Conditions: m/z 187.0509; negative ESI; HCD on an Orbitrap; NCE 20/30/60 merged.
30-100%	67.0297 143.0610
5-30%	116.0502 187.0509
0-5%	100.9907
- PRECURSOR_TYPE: [M-H]-
- What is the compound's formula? C10H8N2O2
- Name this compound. 3-(1H-pyrazol-1-yl)benzoic acid
- Can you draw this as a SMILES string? O=C(O)c1cccc(-n2cccn2)c1
